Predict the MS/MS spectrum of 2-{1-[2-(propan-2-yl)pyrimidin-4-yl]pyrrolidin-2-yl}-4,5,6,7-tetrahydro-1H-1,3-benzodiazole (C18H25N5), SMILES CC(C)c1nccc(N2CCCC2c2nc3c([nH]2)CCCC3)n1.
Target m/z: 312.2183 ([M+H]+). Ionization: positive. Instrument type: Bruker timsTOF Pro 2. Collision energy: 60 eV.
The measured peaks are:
77.039 15
79.029 22 C4H3N2+
79.054 26
80.050 13
96.081 18
121.077 14 C7H9N2+
132.069 36 C8H8N2+
134.084 10 C8H10N2+
147.092 92 C9H11N2+
160.100 35 C10H12N2+
175.124 100 C11H15N2+
190.135 15 C11H16N3+
